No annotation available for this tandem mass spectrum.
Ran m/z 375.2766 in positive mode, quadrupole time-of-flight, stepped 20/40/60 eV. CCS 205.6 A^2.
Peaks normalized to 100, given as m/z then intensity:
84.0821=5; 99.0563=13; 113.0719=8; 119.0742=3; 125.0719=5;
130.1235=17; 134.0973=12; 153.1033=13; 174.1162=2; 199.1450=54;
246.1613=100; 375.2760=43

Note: [M+H]+ assumed; M = 375.2766 - 1.0073 = 374.2693 Da.
We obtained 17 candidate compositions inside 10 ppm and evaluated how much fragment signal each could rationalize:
C21H34N4O2 +3.1 ppm, 98%
C11H32F2N10O2 +4.1 ppm, 50%
C19H33F3N4 +9.6 ppm, 50%
Unlike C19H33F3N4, C21H34N4O2 can explain m/z 199.1450, namely as C10H19N2O2+.
Preferred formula C21H34N4O2 -- +3.1 ppm, RDBE 7, strongest fragment support.
Annotated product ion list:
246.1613 C14H20N3O+, loss of C7H15NO
199.1450 C10H19N2O2+, loss of C11H16N2
153.1033 C8H13N2O+, loss of C13H22N2O
134.0973 C9H12N+, loss of C12H23N3O2
130.1235 C7H16NO+, loss of C14H19N3O
125.0719 C6H9N2O+, loss of C15H26N2O
113.0719 C5H9N2O+, loss of C16H26N2O
99.0563 C4H7N2O+, loss of C17H28N2O
84.0821 C5H10N+, loss of C16H25N3O2; tetrahydropyridinium (piperidine type)
Structural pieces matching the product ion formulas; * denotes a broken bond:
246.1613 *C(=O)NCCN1CCN(c2cccc(C)c2)CC1
199.1450 *CCNC(=O)N1CCC(OCC)CC1
153.1033 *CCNC(=O)N1CCC(*)CC1
130.1235 *N1CCC(OCC)CC1
Conclusion: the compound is CCOC1CCN(C(=O)NCCN2CCN(c3cccc(C)c3)CC2)CC1, formula C21H34N4O2.
